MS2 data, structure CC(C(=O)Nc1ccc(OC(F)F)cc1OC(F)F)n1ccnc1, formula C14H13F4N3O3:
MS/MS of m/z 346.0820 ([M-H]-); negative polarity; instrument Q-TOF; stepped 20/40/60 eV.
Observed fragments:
174.038 <100> <C7H6F2NO2->
296.086 <81> <C13H12F2N3O3->
346.083 <51> <C14H12F4N3O3->
184.022 <34> <C8H4F2NO2->
106.029 <18> <C6H4NO->
154.031 <17> <C7H5FNO2->
116.014 <11>
164.015 <10> <C8H3FNO2->
278.075 <6> <C13H10F2N3O2->
126.036 <4>
136.020 <4> <C7H3FNO->
134.024 <4>
228.048 <2> <C10H8F2NO3->
